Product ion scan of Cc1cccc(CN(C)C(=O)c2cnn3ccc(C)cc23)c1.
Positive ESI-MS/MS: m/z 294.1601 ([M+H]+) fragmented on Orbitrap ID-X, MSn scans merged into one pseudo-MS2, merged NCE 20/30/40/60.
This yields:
159.055 (100) C9H7N2O+,
105.070 (50) C8H9+,
95.049 (29),
104.049 (17),
294.160 (13) C18H20N3O+,
131.060 (13) C8H7N2+,
77.039 (8) C6H5+,
79.054 (7) C6H7+,
51.023 (6),
237.139 (5),
65.039 (5),
103.054 (5) C8H7+
